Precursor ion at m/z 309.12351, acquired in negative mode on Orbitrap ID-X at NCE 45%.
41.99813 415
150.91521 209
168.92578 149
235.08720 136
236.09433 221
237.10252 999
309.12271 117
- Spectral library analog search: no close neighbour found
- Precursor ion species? [M-H]-
- Candidate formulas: C8H16F2N8O3 (-1.8 ppm), C18H18N2O3 (-3.1 ppm), C16H17F3N2O (+4.8 ppm); 21 CHNOPSFCl formulas within 5 ppm
- MolecularFormula: C18H18N2O3
- Identify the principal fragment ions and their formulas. 237.10252 C15H13N2O-; 236.09433 C15H12N2O-; 41.99813 CNO-
- Which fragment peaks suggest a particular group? 41.99813 = cyanate
- Translate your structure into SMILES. CCOC(=O)c1c(C)[nH]c(C=C2C(=O)Nc3ccccc32)c1C
- Structure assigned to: VEGF Receptor 2 Kinase Inhibitor I
